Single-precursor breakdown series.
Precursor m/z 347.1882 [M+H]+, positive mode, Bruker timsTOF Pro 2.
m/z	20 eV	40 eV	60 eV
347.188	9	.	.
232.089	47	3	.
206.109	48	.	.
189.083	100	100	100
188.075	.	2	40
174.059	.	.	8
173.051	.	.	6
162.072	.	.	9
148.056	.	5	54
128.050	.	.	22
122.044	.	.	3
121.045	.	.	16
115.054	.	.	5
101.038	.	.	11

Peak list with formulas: 232.089 C12H11FN3O+; 206.109 C11H13FN3+; 189.083 C11H10FN2+; 188.075 C11H9FN2+. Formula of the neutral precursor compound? C18H23FN4O2. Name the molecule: 1-[(2-fluorophenyl)(1-methyl-1H-imidazol-2-yl)methyl]-3-(4-hydroxycyclohexyl)urea. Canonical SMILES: Cn1ccnc1C(NC(=O)NC1CCC(O)CC1)c1ccccc1F.
